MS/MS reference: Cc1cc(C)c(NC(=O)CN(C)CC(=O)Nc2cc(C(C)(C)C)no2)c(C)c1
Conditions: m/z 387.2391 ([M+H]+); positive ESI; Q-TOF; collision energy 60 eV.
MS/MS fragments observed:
30-100%: 148.113
5-30%: 119.086 133.091 134.097 161.084
0-5%: 91.055 121.102 153.103
